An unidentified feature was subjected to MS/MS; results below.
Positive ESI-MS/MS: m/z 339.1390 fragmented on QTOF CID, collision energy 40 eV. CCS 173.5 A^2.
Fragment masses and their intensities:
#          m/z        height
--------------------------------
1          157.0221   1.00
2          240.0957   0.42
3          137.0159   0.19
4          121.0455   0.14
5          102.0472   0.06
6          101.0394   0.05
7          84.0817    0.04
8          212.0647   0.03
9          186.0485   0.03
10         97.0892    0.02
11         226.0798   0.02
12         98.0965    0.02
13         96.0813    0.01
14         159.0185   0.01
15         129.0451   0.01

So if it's [M+H]+, the molecule itself is 339.1390 - 1.0073 = 338.1317 Da.
Mass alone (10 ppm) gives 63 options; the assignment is C16H20ClFN4O, error +2.2 ppm, RDBE 8.
The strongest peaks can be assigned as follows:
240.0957 C13H16ClFN+, loss of C3H5N3O
157.0221 C8H7ClF+, loss of C8H14N4O
121.0455 C8H6F+, loss of C8H15ClN4O
84.0817 C5H10N+, loss of C11H11ClFN3O; tetrahydropyridinium (piperidine type)
Annotation: n1nn(C2CCCN(CCc3c(F)cccc3Cl)C2)cc1CO, C16H20ClFN4O
